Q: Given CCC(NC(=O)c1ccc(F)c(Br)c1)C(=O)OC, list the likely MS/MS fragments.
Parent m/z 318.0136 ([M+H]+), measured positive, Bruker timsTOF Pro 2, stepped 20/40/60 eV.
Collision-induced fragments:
low (below 5%): 154.931, 285.989 [C11H10BrFNO2+] | mid (5-30%): 94.022 [C6H3F+], 257.993 [C10H10BrFNO+] | high (above 30% of base peak): 172.940 [C6H3BrF+], 200.936 [C7H3BrFO+]
CCS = 159.1
